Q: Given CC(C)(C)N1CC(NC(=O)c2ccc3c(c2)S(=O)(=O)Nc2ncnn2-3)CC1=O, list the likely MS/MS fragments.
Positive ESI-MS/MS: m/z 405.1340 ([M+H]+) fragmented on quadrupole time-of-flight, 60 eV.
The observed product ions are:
{"ms2": [[84.045, 999], [105.045, 34], [120.056, 25], [130.041, 120], [132.056, 62], [147.067, 91], [157.052, 73], [159.066, 35], [165.996, 27], [175.063, 47], [185.046, 57], [202.073, 28], [249.008, 163], [266.035, 21]]}
